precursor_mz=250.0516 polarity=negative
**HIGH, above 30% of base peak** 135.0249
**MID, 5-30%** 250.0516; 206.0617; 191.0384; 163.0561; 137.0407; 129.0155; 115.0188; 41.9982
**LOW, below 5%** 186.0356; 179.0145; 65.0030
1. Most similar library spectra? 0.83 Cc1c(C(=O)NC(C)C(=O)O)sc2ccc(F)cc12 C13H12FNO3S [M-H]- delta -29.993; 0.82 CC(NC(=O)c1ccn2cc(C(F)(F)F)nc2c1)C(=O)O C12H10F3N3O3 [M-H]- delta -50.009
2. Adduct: [M-H]-
3. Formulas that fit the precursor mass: C8H9N7OS (-0.2 ppm), C8H15ClN3O2P (-0.7 ppm), C9H15Cl2N3O (-1.4 ppm), C12H10FNO4 (-2.0 ppm), C15H9NO3 (+2.5 ppm); 10 CHNOPSFCl formulas within 5 ppm
4. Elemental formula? C12H10FNO4
5. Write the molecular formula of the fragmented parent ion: C12H9FNO4-
6. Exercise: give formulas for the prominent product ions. 206.0617 C11H9FNO2-, 191.0384 C10H6FNO2-, 135.0249 C8H4FO-, 115.0188 C8H3O-, 41.9982 CNO-
7. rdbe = 8
8. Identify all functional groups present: carboxylic acid, amide, benzene ring, furan, aryl fluoride
9. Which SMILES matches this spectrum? c1c(C(=O)NC(C)C(=O)O)oc2ccc(F)cc12
10. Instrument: Orbitrap ID-X
11. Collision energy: merged NCE 20/30/60
